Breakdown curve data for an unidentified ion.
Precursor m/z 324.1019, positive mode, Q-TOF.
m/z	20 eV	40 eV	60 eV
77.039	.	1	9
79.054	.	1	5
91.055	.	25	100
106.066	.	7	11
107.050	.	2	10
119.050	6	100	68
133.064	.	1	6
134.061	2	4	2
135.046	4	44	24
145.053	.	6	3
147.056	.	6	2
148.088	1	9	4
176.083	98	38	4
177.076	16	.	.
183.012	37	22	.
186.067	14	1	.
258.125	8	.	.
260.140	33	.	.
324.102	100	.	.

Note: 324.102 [C14H18N3O4S+] is the top peak at low CE, replaced by 91.055 [C7H7+] once the energy is high.
ADDUCT	[M+H]+
FRAGMENTS	183.012 C8H7O3S+, 119.050 C8H7O+, 107.050 C7H7O+, 91.055 C7H7+
FORMULA	C14H17N3O4S
SMILES	n1c(NS(=O)(=O)c2ccc3c(c2)CCO3)noc1C(C)(C)C
NAME	N-(5-tert-butyl-1,2,4-oxadiazol-3-yl)-2,3-dihydro-1-benzofuran-5-sulfonamide
